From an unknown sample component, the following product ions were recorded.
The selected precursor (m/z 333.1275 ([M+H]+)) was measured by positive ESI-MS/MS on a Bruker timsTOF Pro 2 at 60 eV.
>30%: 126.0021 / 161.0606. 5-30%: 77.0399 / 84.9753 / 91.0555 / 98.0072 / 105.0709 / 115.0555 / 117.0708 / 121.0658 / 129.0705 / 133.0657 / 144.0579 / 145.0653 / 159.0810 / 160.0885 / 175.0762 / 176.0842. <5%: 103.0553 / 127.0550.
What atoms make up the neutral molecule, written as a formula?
C17H20N2O3S
Compound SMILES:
c1sc(C)nc1C(=O)N1CCCC1c1cc(OC)ccc1OC
